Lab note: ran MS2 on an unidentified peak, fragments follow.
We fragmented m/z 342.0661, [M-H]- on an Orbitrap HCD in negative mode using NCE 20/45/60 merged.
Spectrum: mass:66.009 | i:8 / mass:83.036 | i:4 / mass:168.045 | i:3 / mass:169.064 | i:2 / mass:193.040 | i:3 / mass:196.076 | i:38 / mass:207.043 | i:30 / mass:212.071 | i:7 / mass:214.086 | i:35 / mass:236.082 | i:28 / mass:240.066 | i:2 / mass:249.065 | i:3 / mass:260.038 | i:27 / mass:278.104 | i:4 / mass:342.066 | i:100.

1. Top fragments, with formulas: 260.038 C13H10NO3S-, 196.076 C13H10NO-, 66.009 C2N3-
2. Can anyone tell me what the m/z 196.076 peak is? C13H10NO-
3. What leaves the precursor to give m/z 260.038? C2H2N4
4. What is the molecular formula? C15H13N5O3S
5. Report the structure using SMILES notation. CCN1C(=O)c2cccc3c(S(=O)(=O)Nc4ncn[nH]4)ccc1c23
